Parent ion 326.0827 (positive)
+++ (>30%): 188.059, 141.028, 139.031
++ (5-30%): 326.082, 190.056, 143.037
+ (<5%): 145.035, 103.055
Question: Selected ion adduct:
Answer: [M+H]+
Question: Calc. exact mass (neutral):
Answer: 325.0749
Question: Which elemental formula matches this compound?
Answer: C15H17Cl2N3O
Question: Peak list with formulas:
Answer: 188.059 C7H11ClN3O+; 143.037 C6H8ClN2+; 139.031 C8H8Cl+; 103.055 C8H7+
Question: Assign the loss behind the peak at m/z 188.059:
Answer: C8H7Cl
Question: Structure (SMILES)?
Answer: Cc1nn(CC(=O)NC(C)c2ccccc2Cl)c(C)c1Cl
Question: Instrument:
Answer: Bruker timsTOF Pro 2
Question: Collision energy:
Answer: 20 eV
Question: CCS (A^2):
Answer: 177.7
